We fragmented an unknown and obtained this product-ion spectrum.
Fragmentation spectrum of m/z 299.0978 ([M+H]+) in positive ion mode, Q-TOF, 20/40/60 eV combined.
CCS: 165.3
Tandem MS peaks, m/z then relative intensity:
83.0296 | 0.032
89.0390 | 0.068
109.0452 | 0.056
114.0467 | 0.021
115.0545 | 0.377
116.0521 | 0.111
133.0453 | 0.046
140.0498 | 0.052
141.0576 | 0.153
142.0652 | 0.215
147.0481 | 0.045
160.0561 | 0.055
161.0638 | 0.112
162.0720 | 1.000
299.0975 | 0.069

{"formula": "C12H15FN4O2S", "smiles": "n1nc(CNS(=O)(=O)CC)cn1-c1c(C)cccc1F"}
